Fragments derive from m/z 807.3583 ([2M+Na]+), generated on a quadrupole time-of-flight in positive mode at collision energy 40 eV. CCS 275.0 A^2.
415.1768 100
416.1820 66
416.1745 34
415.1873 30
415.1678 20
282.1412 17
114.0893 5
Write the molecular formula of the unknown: C22H24N4O3. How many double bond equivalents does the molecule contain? 13. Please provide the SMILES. Cc1cc(=O)c(C(=O)N2CCOCC2c2c(C)nn(-c3ccccc3)c2C)c[nH]1.
